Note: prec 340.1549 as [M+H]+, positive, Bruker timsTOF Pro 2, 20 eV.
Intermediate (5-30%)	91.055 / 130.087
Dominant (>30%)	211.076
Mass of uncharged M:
339.1471
What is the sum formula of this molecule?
C20H21NO4
Formula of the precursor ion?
C20H22NO4+
MS2 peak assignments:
211.076 C14H11O2+, 130.087 C6H12NO2+, 91.055 C7H7+
Which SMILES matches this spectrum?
C(=O)(OCC(=O)N1CCCC1)c1ccccc1OCc1ccccc1
